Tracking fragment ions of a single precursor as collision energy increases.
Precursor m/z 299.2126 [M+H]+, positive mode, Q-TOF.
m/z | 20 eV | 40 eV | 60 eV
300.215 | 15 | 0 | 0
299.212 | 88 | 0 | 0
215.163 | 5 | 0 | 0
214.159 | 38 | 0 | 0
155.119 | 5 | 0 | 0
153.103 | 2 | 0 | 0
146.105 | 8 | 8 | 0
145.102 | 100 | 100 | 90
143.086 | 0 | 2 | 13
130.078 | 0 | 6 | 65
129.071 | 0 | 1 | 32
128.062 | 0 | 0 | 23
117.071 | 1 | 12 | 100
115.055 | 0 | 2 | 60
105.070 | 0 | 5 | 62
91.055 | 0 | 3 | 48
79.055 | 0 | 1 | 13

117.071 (C9H9+) becomes the base peak at high energy, while 145.102 (C11H13+) holds that role at low energy.
- Top-ranked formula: C19H26N2O
- Propose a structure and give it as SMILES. O=C(NC1CC1)C1CCCN1Cc1ccc2c(c1)CCCC2
